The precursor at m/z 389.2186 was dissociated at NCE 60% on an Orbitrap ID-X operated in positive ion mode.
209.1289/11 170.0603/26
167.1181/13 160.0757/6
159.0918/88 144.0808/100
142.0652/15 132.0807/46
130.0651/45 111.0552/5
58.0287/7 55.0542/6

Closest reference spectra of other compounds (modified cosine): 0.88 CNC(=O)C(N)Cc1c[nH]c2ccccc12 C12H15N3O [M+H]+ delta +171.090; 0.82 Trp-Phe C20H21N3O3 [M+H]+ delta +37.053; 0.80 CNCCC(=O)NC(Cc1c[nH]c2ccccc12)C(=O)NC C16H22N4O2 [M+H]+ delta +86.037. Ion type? [M+H]+. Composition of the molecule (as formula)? C20H28N4O4. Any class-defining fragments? 159.0918 = tryptophan immonium; 130.0651 = indolylmethyl (quinolinium). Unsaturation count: 9. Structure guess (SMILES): CNC(=O)C(Cc1c[nH]c2ccccc12)NC(=O)C(CC(=O)NO)CC(C)C. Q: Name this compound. Ilomastat.
